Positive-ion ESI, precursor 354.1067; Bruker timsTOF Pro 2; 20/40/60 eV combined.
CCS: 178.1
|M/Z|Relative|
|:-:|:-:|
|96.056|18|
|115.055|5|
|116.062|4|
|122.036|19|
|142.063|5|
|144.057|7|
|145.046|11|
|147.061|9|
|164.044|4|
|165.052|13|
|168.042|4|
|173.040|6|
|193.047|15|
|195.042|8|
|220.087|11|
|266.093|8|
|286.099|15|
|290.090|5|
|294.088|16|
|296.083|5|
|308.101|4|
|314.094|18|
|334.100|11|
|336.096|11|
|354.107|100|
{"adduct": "[M+H]+", "fragments": "336.096 C16H13F3N3O2+, 334.100 C16H14F2N3O3+, 314.094 C16H13FN3O3+, 294.088 C16H12N3O3+, 220.087 C14H10N3+, 195.042 C11H6F3+, 115.055 C9H7+, 96.056 C4H6N3+", "formula": "C16H14F3N3O3", "groups": "carboxylic acid, amide, benzene ring, pyrazole, trifluoromethyl", "smiles": "FC(F)(F)c1ccccc1C1CC1C(=O)Nc1ccn(CC(=O)O)n1"}
